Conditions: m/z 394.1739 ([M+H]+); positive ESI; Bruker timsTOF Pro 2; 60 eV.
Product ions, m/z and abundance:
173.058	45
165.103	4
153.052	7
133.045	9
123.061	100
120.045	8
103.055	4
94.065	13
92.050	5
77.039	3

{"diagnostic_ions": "77.039 = phenyl", "formula": "C20H22F3N3O2", "rdbe": "10", "smiles": "CCNC(=O)c1cccc(NC(=O)CNC(c2ccc(C)cc2)C(F)(F)F)c1"}
